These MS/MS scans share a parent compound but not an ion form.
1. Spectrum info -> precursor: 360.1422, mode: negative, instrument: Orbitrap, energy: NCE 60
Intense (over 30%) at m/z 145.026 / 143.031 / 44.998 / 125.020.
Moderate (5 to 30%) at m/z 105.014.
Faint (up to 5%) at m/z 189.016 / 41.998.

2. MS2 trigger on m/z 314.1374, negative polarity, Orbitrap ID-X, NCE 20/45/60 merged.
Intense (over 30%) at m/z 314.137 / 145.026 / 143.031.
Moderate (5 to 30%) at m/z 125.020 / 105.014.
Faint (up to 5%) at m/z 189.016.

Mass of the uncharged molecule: 315.1440 from 360.1422 as [M+HCOO]-, 315.1447 from 314.1374 as [M-H]-.
{"formula": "C16H20F3NO2", "fragments": "from the [M-H]- precursor, 145.026 C7H4F3-, 125.020 C7H3F2-, 105.014 C7H2F-", "smiles": "CC(C)(NC(=O)c1ccc(C(F)F)c(F)c1)C1CCOCC1"}
